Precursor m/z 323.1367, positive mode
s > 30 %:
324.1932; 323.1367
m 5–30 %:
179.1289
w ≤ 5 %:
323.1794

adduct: [M+Na]+
candidate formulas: C17H20N2O3 (+0.3 ppm), C15H22F2N2S (+1.0 ppm), C10H26ClN4O2P (-2.4 ppm), C9H24N4O5S (+2.5 ppm), C12H21ClN6O (+3.1 ppm); 15 CHNOPSFCl formulas within 5 ppm
formula: C17H20N2O3
smiles: CCN(CC)C(=O)c1cccnc1Oc1ccccc1OC
instrument: Orbitrap ID-X
collision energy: NCE 20
